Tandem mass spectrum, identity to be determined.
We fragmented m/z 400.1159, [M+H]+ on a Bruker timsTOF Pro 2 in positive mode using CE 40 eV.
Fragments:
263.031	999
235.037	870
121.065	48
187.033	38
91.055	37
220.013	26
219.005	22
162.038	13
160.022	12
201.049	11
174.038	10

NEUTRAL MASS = 399.1075
DIAGNOSTIC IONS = 91.055 = benzyl/tropylium
FORMULA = C20H21N3O2S2
GROUPS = amide, methoxy, thioether, benzene ring, thiophene, pyrimidine
SMILES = COc1ccccc1CNC(=O)CSc1ncnc2sc3c(c12)CCCC3
